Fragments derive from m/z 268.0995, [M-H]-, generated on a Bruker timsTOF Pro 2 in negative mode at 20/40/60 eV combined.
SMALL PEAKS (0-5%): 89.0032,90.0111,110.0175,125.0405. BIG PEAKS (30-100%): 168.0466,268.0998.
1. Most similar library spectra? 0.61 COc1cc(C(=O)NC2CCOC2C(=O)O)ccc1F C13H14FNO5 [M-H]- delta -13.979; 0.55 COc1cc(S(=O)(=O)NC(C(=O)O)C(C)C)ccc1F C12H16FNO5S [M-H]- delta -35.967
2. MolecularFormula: C13H16FNO4
3. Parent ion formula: C13H15FNO4-
4. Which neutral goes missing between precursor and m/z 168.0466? C5H8O2
5. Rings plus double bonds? 6
6. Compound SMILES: COc1cc(C(=O)NCC(C)(C)C(=O)O)ccc1F
